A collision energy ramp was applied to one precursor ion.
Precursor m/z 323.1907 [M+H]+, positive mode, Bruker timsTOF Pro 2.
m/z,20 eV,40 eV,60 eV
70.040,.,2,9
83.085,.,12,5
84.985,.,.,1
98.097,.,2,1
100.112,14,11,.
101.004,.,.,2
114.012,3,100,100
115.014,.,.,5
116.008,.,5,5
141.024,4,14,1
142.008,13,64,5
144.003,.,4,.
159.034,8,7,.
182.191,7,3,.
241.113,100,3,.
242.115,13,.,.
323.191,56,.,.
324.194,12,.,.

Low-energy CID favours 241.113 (C10H17N4OS+), whereas high-energy CID favours 114.012 (C3H4N3S+).
Exercise: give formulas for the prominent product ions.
241.113 C10H17N4OS+; 142.008 C4H4N3OS+; 141.024 C4H5N4S+; 114.012 C3H4N3S+; 100.112 C6H14N+; 83.085 C6H11+
What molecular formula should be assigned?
C16H26N4OS
Identify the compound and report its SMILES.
O=C(CSc1nnc[nH]1)N(C1CCCCC1)C1CCCCC1
